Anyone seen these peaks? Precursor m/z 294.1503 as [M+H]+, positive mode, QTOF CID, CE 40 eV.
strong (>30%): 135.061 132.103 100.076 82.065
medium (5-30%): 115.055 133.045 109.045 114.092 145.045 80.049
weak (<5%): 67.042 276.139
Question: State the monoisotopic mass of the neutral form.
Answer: 293.1427
Question: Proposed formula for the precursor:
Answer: C16H21FNO3+
Question: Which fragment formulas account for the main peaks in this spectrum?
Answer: 145.045 C10H6F+; 135.061 C9H8F+; 133.045 C9H6F+; 132.103 C6H14NO2+; 114.092 C6H12NO+; 109.045 C7H6F+; 100.076 C5H10NO+; 82.065 C5H8N+
Question: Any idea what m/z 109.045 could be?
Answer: C7H6F+
Question: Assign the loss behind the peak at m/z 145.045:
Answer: C6H15NO3
Question: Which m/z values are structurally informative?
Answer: 109.045 = fluorobenzyl
Question: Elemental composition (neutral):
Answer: C16H20FNO3
Question: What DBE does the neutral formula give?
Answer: 7
Question: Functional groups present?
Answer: amide, alcohol, methoxy, benzene ring, pyrrolidine, aryl fluoride
Question: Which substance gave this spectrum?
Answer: 4-(4-fluorophenyl)-1-[(2S,4R)-2-(hydroxymethyl)-4-methoxypyrrolidin-1-yl]but-3-en-1-one
Question: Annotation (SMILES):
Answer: COC1CC(CO)N(C(=O)CC=Cc2ccc(F)cc2)C1
